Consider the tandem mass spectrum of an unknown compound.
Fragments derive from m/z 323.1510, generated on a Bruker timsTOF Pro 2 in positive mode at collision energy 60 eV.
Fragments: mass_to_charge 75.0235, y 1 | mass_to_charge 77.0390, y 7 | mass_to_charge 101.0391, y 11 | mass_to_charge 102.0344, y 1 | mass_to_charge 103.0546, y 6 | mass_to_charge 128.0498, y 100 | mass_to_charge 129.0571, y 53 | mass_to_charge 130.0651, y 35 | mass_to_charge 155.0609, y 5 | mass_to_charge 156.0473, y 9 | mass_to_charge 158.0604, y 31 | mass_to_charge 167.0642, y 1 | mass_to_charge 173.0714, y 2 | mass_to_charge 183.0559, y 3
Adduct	[M+H]+
Formula	C18H18N4O2
Groups	amide; benzene ring; pyridine
Smiles	C1CCCCC(c2ncon2)N1C(=O)c1cccc2ncccc12
